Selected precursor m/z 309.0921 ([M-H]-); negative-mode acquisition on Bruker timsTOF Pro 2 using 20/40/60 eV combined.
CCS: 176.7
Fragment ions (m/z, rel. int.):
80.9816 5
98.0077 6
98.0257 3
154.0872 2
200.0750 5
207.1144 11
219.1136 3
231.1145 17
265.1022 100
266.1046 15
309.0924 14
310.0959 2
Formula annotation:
C14H18N2O4S
Putative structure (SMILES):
CC(C)CN1CC(C(=O)Nc2cc(C(=O)O)cs2)CC1=O
